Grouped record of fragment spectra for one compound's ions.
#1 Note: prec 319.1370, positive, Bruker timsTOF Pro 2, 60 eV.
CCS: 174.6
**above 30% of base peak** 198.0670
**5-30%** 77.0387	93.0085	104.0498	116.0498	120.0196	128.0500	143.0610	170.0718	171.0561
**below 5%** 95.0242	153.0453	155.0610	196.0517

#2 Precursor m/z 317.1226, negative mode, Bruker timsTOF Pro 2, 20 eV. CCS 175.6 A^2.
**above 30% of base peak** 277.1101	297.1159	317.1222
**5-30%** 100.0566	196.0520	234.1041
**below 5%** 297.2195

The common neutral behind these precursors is 318.1297 from 319.1370 as [M+H]+, 318.1299 from 317.1226 as [M-H]-.
1. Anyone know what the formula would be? C16H16F2N4O
2. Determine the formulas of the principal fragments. from the [M+H]+ precursor, 198.0670 C11H8N3O+; 170.0718 C10H8N3+; 143.0610 C6H8FN2O+; 120.0196 C5H2N3O+; 77.0387 C6H5+
3. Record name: (2S)-2-(difluoromethyl)-N-(2-phenylpyrimidin-5-yl)pyrrolidine-1-carboxamide
4. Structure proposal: O=C(Nc1cnc(-c2ccccc2)nc1)N1CCCC1C(F)F
